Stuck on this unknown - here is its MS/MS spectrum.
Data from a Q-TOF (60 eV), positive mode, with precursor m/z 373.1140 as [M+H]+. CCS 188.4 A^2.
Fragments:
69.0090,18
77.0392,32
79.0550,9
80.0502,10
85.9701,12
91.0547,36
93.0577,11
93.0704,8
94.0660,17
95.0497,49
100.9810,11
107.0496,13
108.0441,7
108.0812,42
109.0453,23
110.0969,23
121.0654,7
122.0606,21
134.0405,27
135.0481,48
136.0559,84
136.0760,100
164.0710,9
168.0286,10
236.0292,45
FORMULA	C18H17FN4O2S
SMILES	Cc1ccc(F)cc1-c1nnc(NC(=O)N2CCCc3occc3C2)s1
